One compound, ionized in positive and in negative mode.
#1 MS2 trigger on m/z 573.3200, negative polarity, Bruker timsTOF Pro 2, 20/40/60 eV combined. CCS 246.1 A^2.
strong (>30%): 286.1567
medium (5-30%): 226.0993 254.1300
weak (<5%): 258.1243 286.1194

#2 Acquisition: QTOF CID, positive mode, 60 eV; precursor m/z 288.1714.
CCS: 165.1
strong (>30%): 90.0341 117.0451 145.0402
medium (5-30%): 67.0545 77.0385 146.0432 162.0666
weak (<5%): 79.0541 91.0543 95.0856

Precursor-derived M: 287.1636 from 573.3200 as [2M-H]-; 287.1641 from 288.1714 as [M+H]+.
Which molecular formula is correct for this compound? C16H21N3O2
Which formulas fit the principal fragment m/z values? from the [2M-H]- precursor, 286.1567 C16H20N3O2-, 258.1243 C14H16N3O2-, 254.1300 C15H16N3O-, 226.0993 C13H12N3O-
Structure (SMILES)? COCCC1(CNc2nc3ccccc3c(=O)[nH]2)CCC1
